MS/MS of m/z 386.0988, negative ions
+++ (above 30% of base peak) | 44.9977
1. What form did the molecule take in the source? [M+HCOO]-
2. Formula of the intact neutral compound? C15H17F2N3O2S
3. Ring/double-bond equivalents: 8
4. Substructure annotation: urea, benzene ring, thiazole
5. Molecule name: 1-[2-(difluoromethyl)-1,3-benzothiazol-7-yl]-3-methyl-3-[(3-methyloxetan-3-yl)methyl]urea
6. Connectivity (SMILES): CN(CC1(C)COC1)C(=O)Nc1cccc2nc(C(F)F)sc12
7. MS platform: Orbitrap ID-X
8. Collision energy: NCE 20
